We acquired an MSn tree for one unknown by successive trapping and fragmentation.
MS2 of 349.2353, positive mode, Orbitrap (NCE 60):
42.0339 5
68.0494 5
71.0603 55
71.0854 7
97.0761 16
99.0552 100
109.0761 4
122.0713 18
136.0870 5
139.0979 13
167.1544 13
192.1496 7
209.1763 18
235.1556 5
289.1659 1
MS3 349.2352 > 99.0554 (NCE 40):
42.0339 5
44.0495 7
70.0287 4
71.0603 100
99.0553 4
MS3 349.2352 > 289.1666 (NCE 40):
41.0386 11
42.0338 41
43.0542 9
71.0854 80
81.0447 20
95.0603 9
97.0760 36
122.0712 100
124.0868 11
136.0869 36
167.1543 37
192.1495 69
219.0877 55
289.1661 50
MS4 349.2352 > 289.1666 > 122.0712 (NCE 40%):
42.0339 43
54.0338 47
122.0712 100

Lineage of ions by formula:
C17H29N6O2+ -(C13H22N4O)-> C4H7N2O+
C17H29N6O2+ -(C2H8N2)-> C15H21N4O2+ -(C9H13NO2)-> C6H8N3+
Adduct: [M+H]+
Formula: C17H28N6O2
Smiles: CCCCCn1nc(C)c(C=NNC(=O)CC2NCCNC2=O)c1C
